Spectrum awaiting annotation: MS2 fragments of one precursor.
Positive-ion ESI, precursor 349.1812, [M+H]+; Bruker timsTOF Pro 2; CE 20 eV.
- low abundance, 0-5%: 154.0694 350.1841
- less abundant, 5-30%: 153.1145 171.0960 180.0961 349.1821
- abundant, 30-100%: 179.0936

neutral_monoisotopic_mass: 348.1732. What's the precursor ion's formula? C16H25N6OS+. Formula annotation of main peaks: 179.0936 C8H11N4O+, 171.0960 C8H15N2S+, 153.1145 C7H13N4+. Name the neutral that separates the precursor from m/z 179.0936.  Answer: C8H14N2S. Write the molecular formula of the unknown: C16H24N6OS. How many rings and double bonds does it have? 8. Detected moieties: urea, thiazole. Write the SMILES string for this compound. CC(C)(C)c1nc(CNC(=O)NCCc2nnc3n2CCC3)cs1.
